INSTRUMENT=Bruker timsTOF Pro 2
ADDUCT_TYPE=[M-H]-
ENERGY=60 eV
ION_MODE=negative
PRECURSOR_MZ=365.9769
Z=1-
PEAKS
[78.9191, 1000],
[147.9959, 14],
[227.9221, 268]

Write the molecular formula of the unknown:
C13H11BrClN5O
Peak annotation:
227.9221 C8H4BrClN-; 78.9191 Br-
Proposed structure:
CN(Cc1nnc[nH]1)C(=O)c1[nH]c2ccc(Br)cc2c1Cl
